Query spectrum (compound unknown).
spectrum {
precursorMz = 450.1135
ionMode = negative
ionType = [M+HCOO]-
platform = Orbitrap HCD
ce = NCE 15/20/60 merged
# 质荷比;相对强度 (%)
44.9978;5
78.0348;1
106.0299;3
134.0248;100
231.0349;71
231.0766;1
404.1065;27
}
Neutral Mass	405.1147
Precursor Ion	C23H20N3O5S-
Fragments	404.1065 C22H18N3O3S-, 134.0248 C7H4NO2-, 106.0299 C6H4NO-
Neutral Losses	CH2O2 (formic acid from the adduct) to 404.1065
Formula	C22H19N3O3S
Rdbe	15
Smiles	Cc1ccccc1-c1nnc(COc2ccc(NC(=O)Cc3cccs3)cc2)o1
Name	N-(4-{[5-(2-METHYLPHENYL)-1,3,4-OXADIAZOL-2-YL]METHOXY}PHENYL)-2-(THIOPHEN-2-YL)ACETAMIDE
